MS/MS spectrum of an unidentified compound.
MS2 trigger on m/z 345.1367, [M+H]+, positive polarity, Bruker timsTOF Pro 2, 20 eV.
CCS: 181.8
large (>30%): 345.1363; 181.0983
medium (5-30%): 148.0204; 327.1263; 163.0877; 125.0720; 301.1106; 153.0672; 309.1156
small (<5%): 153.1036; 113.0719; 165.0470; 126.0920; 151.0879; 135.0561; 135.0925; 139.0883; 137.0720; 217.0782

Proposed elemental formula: C17H17FN4O3. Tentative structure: CCn1cc(OC2COCC2NC(=O)c2ccc(F)c(C#N)c2)cn1.
